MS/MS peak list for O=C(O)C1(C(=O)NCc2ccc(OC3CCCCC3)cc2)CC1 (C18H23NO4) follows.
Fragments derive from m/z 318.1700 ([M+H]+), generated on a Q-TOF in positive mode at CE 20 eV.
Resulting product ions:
107.049/100
189.128/44
142.050/35
113.024/9
130.049/6
137.070/2
CCS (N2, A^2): 185.2
